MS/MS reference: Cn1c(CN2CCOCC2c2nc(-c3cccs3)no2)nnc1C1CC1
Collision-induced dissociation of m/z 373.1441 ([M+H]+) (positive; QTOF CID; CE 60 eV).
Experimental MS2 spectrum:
30-100% at m/z 137.0173.
5-30% at m/z 82.0660, 98.0606, 108.9985, 110.0065, 124.0874, 136.0874.
0-5% at m/z 68.0504, 134.0714, 135.0794.
Collision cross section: 180.3
